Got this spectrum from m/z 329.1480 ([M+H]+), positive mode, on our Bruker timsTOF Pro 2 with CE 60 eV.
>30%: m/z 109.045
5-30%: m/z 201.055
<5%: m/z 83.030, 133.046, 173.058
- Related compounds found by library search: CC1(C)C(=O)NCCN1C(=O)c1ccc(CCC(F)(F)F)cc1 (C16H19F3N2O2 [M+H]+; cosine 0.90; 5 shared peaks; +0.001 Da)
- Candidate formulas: C12H25ClN2O6 (+1.9 ppm), C16H19F3N2O2 (+2.6 ppm), C15H24ClF3O2 (-3.0 ppm), C14H24N4OS2 (+4.8 ppm); 50 CHNOPSFCl formulas within 10 ppm
- From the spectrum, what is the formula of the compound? C16H19F3N2O2
- Exercise: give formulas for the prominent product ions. 173.058 C9H8F3+
- Functional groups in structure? amide, benzene ring, pyrrolidine, trifluoromethyl
- Connectivity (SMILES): CC1CN(C(=O)c2ccc(CCC(F)(F)F)cc2)CC1C(N)=O
- Proper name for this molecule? (3S,4S)-4-methyl-1-[4-(3,3,3-trifluoropropyl)benzoyl]pyrrolidine-3-carboxamide
